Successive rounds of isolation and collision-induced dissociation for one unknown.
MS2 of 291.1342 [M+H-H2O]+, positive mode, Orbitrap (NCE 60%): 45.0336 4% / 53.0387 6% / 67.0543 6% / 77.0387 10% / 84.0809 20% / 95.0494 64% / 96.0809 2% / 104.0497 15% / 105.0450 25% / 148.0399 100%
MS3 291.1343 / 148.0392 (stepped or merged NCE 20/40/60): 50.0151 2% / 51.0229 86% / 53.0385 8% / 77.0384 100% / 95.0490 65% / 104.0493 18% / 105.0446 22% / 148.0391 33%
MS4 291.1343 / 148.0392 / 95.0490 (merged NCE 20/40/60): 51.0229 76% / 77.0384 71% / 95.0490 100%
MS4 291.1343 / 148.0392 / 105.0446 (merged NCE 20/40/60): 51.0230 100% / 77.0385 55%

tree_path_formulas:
C15H19N2O4+, minus C7H13NO2 gives C8H6NO2+
formula: C15H20N2O5
smiles: COCCC(C)(O)CNC(=O)Cn1c(=O)oc2ccccc21
